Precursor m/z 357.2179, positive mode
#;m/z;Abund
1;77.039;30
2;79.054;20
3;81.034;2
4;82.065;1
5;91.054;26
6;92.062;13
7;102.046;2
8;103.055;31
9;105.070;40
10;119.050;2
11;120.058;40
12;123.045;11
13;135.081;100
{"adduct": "[M+H]+", "formula": "C21H28N2O3", "fragments": "135.081 C9H11O+, 120.058 C8H8O+, 105.070 C8H9+, 103.055 C8H7+, 92.062 C7H8+, 91.054 C7H7+, 79.054 C6H7+, 77.039 C6H5+", "smiles": "COc1cc(CN2CCC(NC(=O)c3cc(C)oc3C)CC2)ccc1C", "instrument": "Bruker timsTOF Pro 2", "collision_energy": "60 eV", "ccs": "191.6"}
